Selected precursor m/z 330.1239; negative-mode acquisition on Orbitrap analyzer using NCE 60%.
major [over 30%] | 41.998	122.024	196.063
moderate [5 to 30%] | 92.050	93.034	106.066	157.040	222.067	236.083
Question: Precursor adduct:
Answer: [M-H]-
Question: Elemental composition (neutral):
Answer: C20H17N3O2
Question: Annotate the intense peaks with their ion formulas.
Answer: 196.063 C12H8N2O-; 106.066 C7H8N-; 41.998 CNO-
Question: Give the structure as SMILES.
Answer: CN(C(=O)c1ccc(NC(=O)c2ccncc2)cc1)c1ccccc1
Question: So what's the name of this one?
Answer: N-{4-[(methylanilino)carbonyl]phenyl}isonicotinamide
